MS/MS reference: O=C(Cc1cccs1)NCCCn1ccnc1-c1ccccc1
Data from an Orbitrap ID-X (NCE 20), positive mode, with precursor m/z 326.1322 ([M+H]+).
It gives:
strong (>30%): 326.1331 [C18H20N3OS+] 182.0635 [C9H12NOS+]
medium (5-30%): 219.0591 145.0757 [C9H9N2+] 133.0758 91.0539
weak (<5%): 193.0798 187.1088
